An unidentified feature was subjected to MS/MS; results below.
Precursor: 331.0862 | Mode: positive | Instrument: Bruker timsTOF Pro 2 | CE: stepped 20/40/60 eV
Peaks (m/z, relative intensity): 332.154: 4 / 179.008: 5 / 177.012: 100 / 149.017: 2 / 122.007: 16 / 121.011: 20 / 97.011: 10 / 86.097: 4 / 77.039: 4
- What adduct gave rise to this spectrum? [M+H]+
- Empirical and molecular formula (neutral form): C15H14N4O3S
- Predicted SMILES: O=C1CC(N(C(=O)c2cc(-c3cccs3)n[nH]2)C2CC2)C(=O)N1
